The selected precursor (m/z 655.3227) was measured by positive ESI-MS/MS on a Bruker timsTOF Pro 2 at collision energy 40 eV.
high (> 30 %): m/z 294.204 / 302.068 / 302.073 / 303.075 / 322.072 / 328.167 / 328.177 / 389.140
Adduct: [2M+H]+
Neutral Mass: 327.1583
Formula: C18H21N3O3
Precursor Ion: C36H43N6O6+
Fragments: 328.167 C18H22N3O3+
Name: methyl 3-[(2S,3R)-2-phenyloxolan-3-yl]-5H,6H,7H,8H-[1,2,4]triazolo[4,3-a]pyridine-6-carboxylate
Smiles: COC(=O)C1CCc2nnc(C3CCOC3c3ccccc3)n2C1
